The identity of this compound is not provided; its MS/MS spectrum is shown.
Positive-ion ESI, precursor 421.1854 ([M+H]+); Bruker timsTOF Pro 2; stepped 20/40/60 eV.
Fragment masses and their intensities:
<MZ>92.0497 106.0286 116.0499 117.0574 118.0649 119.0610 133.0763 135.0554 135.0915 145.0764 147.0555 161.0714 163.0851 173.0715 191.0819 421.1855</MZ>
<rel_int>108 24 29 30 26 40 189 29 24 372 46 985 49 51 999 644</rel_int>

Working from [M+H]+: M = 421.1854 - 1.0073 = 420.1781 Da.
Formula: C21H23F3N4O2, +1.9 ppm, RDBE 11 (one of 150 candidates at 10 ppm).
MS2 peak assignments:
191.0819 C10H11N2O2+, loss of C11H13F3N2
173.0715 C10H9N2O+, loss of C11H15F3N2O
163.0851 C9H11N2O+, loss of C12H13F3N2O
161.0714 C9H9N2O+, loss of C12H15F3N2O
145.0764 C9H9N2+, loss of C12H15F3N2O2
133.0763 C8H9N2+, loss of C13H15F3N2O2
92.0497 C6H6N+, loss of C15H18F3N3O2
Fragment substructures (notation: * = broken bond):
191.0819 *C(=O)c1cccnc1N1CCOCC1
163.0851 *c1cccnc1N1CCOCC1
161.0714 *c1cccnc1N1CCOCC1
Best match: O=C(c1cccnc1N1CCOCC1)N1CCN(c2cccc(C(F)(F)F)c2)CC1 [C21H23F3N4O2]
